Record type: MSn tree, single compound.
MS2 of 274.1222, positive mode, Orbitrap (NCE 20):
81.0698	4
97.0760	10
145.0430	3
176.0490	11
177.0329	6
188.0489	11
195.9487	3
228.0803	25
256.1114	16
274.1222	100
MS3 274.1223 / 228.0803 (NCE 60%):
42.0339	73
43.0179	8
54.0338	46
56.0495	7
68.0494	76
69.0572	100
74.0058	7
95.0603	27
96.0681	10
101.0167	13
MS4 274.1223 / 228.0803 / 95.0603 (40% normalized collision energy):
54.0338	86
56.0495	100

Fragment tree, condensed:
C11H20N3O3S+, minus C2H6O gives C9H14N3O2S+, minus C4H7NO2S gives C5H7N2+
- What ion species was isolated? [M+H]+
- Deduce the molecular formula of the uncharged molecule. C11H19N3O3S
- Proposed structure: Cc1nc(S(=O)(=O)N2CCCC2CCO)cn1C
